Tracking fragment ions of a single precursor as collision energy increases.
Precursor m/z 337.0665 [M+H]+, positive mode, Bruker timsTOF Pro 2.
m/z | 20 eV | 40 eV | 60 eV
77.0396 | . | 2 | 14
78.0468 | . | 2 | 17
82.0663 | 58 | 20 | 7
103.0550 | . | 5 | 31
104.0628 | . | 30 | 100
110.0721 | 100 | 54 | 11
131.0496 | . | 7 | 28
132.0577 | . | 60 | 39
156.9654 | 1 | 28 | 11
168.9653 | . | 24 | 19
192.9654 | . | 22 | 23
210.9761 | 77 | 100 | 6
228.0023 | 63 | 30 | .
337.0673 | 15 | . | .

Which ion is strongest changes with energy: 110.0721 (C5H8N3+) at the low end, 104.0628 (C8H8+) at the high end.
{"fragments": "228.0023 C9H11BrNO+; 210.9761 C9H8BrO+; 192.9654 C9H6Br+; 168.9653 C7H6Br+; 156.9654 C6H6Br+; 131.0496 C9H7O+; 110.0721 C5H8N3+; 104.0628 C8H8+", "formula": "C14H17BrN4O", "smiles": "CCc1ccc(Br)cc1C(=O)NC(C)(C)c1c[nH]nn1"}
